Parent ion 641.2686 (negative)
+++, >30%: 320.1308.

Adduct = [2M-H]-
Formula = C17H20FNO4
Instrument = Bruker timsTOF Pro 2
Collision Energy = 20 eV
Ccs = 244.8
